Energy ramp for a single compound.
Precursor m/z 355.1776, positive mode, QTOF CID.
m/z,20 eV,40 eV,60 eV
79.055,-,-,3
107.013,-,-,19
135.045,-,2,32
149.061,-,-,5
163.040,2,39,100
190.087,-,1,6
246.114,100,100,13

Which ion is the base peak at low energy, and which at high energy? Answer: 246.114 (C14H16NO3+) and 163.040 (C9H7O3+), respectively.
- How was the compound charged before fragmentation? [M+H]+
- What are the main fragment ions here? 246.114 C14H16NO3+; 163.040 C9H7O3+; 135.045 C8H7O2+; 107.013 C6H3O2+
- Suggest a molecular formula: C19H22N4O3
- What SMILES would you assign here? c1c(C2CC2)nnn1CC1CCCN1C(=O)c1ccc2c(c1)OCCO2
- Known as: 4-cyclopropyl-1-{[(2S)-1-(2,3-dihydro-1,4-benzodioxine-6-carbonyl)pyrrolidin-2-yl]methyl}-1H-1,2,3-triazole
